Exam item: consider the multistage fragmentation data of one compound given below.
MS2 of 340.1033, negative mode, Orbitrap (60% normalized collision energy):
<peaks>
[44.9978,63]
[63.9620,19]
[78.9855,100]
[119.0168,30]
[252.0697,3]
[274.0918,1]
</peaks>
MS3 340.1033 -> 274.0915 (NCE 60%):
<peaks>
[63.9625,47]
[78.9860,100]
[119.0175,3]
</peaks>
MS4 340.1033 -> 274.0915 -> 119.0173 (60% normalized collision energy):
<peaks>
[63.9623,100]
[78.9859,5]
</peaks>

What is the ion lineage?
C13H20F2NO5S- -(CH3FO2)-> C12H17FNO3S- -(C8H10FNO)-> C4H7O2S-
Question: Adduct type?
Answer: [M+HCOO]-
Question: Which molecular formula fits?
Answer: C12H19F2NO3S
Question: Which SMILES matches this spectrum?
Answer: CS(=O)(=O)C1(CNC(=O)C2CCCC(F)(F)C2)CC1
